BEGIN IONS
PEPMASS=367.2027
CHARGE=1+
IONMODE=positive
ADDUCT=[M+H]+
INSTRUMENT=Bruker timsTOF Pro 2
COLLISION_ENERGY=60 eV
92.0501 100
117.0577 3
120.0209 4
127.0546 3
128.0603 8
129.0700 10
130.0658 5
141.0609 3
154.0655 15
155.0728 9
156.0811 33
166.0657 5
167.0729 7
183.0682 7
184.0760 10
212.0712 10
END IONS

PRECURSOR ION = C22H27N2O3+
FRAGMENTS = 212.0712 C13H10NO2+, 184.0760 C12H10NO+, 156.0811 C11H10N+, 154.0655 C11H8N+, 92.0501 C6H6N+
FORMULA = C22H26N2O3
RDBE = 11
SMILES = O=C(c1cccc(OCc2cccnc2)c1)N1CCC(O)C2CCCCC21
